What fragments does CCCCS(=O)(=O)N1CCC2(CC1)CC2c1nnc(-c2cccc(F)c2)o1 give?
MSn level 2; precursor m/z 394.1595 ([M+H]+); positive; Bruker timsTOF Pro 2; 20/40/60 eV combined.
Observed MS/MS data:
# s, over 30%
394.161
# m, 5 to 30%
95.073 123.025 229.078 243.093 244.100 245.109 257.109
# w, up to 5%
79.055 135.092 231.093 274.135
Ion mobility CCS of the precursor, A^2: 191.9
